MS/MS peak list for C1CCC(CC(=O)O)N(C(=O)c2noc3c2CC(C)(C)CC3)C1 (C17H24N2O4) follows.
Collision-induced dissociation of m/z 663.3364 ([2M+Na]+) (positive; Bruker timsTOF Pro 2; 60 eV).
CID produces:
mass/charge	Abund	assignment
128.072	4	C6H10NO2+
148.074	20	C7H11NNaO+
192.064	6	C8H11NNaO3+
218.080	43
343.164	100	C17H24N2NaO4+
CCS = 259.4
